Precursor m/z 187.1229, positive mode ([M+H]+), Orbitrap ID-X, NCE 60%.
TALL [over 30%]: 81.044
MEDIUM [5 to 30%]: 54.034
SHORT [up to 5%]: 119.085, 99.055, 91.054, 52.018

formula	C12H14N2
class	Xylenes
smiles	c1(Cc2cccc(C)c2C)cnc[nH]1
name	Detomidine
